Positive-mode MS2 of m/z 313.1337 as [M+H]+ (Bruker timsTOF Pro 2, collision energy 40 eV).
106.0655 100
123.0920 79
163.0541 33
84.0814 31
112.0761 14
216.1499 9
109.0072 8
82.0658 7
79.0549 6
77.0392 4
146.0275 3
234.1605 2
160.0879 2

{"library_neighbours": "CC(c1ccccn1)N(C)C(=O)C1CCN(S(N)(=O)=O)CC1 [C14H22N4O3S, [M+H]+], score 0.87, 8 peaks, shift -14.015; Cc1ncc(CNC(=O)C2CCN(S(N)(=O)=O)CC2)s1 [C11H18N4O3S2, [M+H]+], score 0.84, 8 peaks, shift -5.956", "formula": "C13H20N4O3S", "fragments": "123.0920 C7H11N2+; 106.0655 C7H8N+; 84.0814 C5H10N+", "smiles": "O=C(NCc1ncccc1C)C1CCN(S(N)(=O)=O)CC1"}
